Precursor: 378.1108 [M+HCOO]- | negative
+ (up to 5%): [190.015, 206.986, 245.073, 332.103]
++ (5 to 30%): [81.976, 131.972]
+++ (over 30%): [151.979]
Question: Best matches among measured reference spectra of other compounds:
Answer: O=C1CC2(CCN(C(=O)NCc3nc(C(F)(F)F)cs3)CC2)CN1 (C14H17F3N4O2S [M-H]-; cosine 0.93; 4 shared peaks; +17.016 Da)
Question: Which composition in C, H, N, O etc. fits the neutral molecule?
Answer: C14H18F3N3OS
Question: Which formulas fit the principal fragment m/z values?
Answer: 151.979 C4HF3NS-; 131.972 C4F2NS-; 81.976 C3NS-
Question: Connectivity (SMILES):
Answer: O=C(NCc1nc(C(F)(F)F)cs1)N1CCCC2CCCC21
Question: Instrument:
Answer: Bruker timsTOF Pro 2
Question: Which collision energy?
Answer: 40 eV
Question: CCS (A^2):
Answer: 185.2
